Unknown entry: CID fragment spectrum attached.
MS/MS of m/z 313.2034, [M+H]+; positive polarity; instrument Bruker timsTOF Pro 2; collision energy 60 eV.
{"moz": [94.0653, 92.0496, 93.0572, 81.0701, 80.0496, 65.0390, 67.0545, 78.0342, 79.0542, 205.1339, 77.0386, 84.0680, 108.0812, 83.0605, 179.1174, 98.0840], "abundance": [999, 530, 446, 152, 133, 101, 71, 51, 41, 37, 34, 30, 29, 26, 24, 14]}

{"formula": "C18H24N4O", "smiles": "N#CC1(C(=O)N2CCN(Cc3cccnc3)CC2)CCCCC1", "name": "1-{4-[(pyridin-3-yl)methyl]piperazine-1-carbonyl}cyclohexane-1-carbonitrile"}
